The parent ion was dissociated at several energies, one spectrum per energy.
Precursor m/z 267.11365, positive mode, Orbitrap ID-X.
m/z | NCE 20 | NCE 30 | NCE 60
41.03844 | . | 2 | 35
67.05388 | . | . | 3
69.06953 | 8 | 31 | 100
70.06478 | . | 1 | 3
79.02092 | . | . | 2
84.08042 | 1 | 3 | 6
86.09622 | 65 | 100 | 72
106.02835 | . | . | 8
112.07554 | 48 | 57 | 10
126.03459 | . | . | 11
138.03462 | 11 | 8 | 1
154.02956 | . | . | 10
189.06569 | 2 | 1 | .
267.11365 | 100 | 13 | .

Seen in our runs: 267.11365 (C13H16FN2O3+) tops the low-energy scan, 69.06953 (C5H9+) tops the high-energy scan.
Adduct: [M+H]+
Fragments: 138.03462 C7H5FNO+; 126.03459 C6H5FNO+; 112.07554 C6H10NO+; 86.09622 C5H12N+; 69.06953 C5H9+; 41.03844 C3H5+
Formula: C13H15FN2O3
Smiles: O=C(O)c1ccc(NC(=O)N2CCCCC2)c(F)c1
Name: 3-fluoro-4-[(piperidine-1-carbonyl)amino]benzoic acid
